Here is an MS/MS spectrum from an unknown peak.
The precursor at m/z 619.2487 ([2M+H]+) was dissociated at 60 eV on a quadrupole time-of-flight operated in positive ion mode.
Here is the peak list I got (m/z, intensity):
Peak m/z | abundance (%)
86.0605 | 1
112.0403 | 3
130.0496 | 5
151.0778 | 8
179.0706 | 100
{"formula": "C15H19NO6", "smiles": "COc1cc(C)c(C(=O)N2CCOC(C(=O)O)C2)cc1OC"}
